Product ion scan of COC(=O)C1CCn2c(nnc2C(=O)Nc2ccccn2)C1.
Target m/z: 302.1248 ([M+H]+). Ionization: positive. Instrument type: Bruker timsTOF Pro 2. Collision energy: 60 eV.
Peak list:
(78.0343, 1.000)[C5H4N+] (122.0718, 0.870)[C6H8N3+] (121.0405, 0.763)[C6H5N2O+] (95.0607, 0.173)[C5H7N2+] (120.0562, 0.107)[C6H6N3+] (107.0482, 0.084) (182.0929, 0.072)[C8H12N3O2+] (82.0405, 0.047)[C3H4N3+] (96.0564, 0.023)[C4H6N3+] (80.0498, 0.021)[C5H6N+] (150.0669, 0.021)[C7H8N3O+]
CCS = 167.5
